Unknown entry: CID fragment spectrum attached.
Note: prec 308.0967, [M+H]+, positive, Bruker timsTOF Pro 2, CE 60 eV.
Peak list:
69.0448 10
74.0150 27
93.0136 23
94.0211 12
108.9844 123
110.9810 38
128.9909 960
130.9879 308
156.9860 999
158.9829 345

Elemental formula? C15H15ClFN3O. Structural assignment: O=C(c1ccc(F)cc1Cl)N1CCCC(n2ccnc2)C1.
